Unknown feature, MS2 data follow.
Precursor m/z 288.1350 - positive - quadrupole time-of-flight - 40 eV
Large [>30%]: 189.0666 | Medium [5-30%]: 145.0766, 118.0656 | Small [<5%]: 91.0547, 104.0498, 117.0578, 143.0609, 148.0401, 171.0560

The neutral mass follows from [M+H]+ as 288.1350 - 1.0073 = 287.1277 Da.
27 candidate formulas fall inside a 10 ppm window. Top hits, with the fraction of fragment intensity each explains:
C15H17N3O3 +2.5 ppm, 100%
C13H22NO4P -3.2 ppm, 99%
C9H18N7O2P +6.1 ppm, 99%
C8H14FN9O2 +7.9 ppm, 100%
Tie-break: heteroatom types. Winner C15H17N3O3 (+2.5 ppm, RDBE 9); runner-up C8H14FN9O2 needs more element kinds.
Formulas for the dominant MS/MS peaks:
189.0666 C10H9N2O2+, loss of C5H9NO
145.0766 C9H9N2+, loss of C6H9NO3
The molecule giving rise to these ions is CC(=O)NCC(C)OC(=O)c1ccc(-n2ccnc2)cc1 (C15H17N3O3).
